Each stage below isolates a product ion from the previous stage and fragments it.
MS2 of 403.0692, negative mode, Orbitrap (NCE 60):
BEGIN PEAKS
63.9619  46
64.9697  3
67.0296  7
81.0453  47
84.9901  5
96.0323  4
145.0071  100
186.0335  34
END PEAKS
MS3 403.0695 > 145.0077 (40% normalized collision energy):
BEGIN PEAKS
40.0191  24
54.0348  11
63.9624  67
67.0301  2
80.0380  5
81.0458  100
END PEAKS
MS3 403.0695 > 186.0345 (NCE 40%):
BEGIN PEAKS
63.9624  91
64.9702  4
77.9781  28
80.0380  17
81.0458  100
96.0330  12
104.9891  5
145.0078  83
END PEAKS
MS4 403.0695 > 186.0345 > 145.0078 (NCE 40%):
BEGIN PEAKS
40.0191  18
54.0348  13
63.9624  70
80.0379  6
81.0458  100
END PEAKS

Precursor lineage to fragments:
C15H14F3N4O4S- -(C11H9F3N2O2)-> C4H5N2O2S-
C15H14F3N4O4S- -(C9H6F3NO2)-> C6H8N3O2S- -(C2H3N)-> C4H5N2O2S-
Question: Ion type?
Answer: [M-H]-
Question: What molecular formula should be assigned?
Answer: C15H15F3N4O4S
Question: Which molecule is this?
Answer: 1-methyl-N-{2-oxo-1-[3-(trifluoromethoxy)phenyl]pyrrolidin-3-yl}-1H-imidazole-4-sulfonamide
Question: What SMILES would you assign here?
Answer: Cn1cnc(S(=O)(=O)NC2CCN(c3cccc(OC(F)(F)F)c3)C2=O)c1
